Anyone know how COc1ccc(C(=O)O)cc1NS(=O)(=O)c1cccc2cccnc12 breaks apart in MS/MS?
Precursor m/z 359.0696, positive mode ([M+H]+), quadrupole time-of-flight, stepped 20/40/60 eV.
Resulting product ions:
77.039 43, 96.045 87, 101.039 51, 107.013 28, 122.060 48, 124.040 396, 128.050 309, 148.040 26, 150.055 174, 152.035 917, 167.058 999, 192.011 88, 234.079 38, 261.066 57, 262.074 75, 263.081 50, 277.097 33, 341.059 268, 343.058 29, 359.070 699
Ion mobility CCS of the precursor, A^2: 171.2
